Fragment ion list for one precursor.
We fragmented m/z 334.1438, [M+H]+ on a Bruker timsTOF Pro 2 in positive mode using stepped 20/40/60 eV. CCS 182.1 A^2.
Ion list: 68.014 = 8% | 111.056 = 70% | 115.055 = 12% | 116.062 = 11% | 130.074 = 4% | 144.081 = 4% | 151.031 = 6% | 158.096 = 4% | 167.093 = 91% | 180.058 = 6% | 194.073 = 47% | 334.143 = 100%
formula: C16H20ClN5O
smiles: CCn1cc(C(=O)NCCN2CCc3c(Cl)cccc3C2)nn1
name: N-[2-(5-chloro-1,2,3,4-tetrahydroisoquinolin-2-yl)ethyl]-1-ethyl-1H-1,2,3-triazole-4-carboxamide
